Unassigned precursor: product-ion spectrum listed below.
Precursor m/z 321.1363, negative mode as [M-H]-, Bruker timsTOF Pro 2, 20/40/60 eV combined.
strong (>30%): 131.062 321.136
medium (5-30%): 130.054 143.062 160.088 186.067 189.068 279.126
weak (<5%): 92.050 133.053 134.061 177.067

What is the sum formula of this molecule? C18H18N4O2
What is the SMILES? c1cc(NC(C)=O)ccc1C(=O)NCCc1nc2ccccc2[nH]1
Name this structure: N-[2-(1H-1,3-benzodiazol-2-yl)ethyl]-4-acetamidobenzamide
